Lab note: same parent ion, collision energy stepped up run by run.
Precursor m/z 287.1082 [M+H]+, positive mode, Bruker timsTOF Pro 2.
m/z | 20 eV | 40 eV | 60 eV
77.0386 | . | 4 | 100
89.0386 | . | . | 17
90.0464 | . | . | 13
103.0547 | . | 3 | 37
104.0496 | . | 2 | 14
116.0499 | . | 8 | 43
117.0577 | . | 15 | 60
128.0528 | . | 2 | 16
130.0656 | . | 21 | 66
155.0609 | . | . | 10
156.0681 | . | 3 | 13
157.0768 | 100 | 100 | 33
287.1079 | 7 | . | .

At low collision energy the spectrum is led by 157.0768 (C10H9N2+); at high energy, 77.0386 (C6H5+) takes over.
Fragments	157.0768 C10H9N2+, 156.0681 C10H8N2+, 155.0609 C10H7N2+, 77.0386 C6H5+
Formula	C13H14N6S
Smiles	Cn1c(N)nnc1SCc1ccn(-c2ccccc2)n1
Name	4-methyl-5-{[(1-phenyl-1H-pyrazol-3-yl)methyl]sulfanyl}-4H-1,2,4-triazol-3-amine
